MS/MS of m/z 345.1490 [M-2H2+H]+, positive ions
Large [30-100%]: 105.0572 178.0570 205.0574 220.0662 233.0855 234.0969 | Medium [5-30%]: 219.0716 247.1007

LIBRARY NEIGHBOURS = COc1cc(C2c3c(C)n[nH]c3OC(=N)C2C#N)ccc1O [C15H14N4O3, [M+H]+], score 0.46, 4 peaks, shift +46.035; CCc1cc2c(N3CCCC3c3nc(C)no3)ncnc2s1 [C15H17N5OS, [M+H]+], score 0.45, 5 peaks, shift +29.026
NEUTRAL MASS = 348.1717
CANDIDATE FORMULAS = C11H24F4N6S (+3.1 ppm), C18H25ClN4O (+3.8 ppm), C15H28F4O2S (-4.6 ppm); 50 CHNOPSFCl formulas within 10 ppm
FORMULA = C18H25ClN4O
SMILES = Cc1ccc(CNC2CC(C)(C)OC2(C)C)c(-n2cc(Cl)cn2)n1
INSTRUMENT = Bruker timsTOF Pro 2
COLLISION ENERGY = 40 eV
CCS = 186.4
